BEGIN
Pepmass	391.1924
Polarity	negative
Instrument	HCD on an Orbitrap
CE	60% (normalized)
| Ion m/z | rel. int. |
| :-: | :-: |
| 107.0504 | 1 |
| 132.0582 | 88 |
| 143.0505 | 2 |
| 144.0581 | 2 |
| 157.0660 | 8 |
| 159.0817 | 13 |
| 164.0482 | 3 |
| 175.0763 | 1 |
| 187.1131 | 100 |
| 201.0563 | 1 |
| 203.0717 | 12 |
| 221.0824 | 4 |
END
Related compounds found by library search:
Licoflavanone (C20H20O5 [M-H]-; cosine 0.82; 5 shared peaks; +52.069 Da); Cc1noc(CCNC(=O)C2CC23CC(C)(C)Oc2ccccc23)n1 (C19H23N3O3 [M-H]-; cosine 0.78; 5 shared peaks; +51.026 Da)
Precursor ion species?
[M-H]-
Proposed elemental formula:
C25H28O4
Write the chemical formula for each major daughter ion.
187.1131 C13H15O-, 159.0817 C11H11O-, 132.0582 C9H8O-
Structural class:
Phenylpropanoids and polyketides > Flavonoids
Natural-product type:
Shikimates and Phenylpropanoids > Flavonoids
2D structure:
CC(C)=CCc1cc(C2CC(=O)c3ccc(O)c(CC=C(C)C)c3O2)ccc1O
Name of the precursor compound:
Glabrol
List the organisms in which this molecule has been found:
Glycyrrhiza glabra, Sophora jaubertii, Sophora alopecuroides, among others
